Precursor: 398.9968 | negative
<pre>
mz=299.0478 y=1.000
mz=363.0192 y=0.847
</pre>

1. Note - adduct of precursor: [M+Cl]-
2. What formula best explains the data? C12H20Cl4N2O2
3. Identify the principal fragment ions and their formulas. 363.0192 C12H19Cl4N2O2-; 299.0478 C11H18Cl3N2O-
4. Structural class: Organic acids and derivatives > Carboxylic acids and derivatives > Carboxylic acid derivatives
5. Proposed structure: O=C(NCCCCCCCCNC(=O)C(Cl)Cl)C(Cl)Cl
6. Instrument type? Orbitrap ID-X
7. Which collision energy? 20% (normalized)
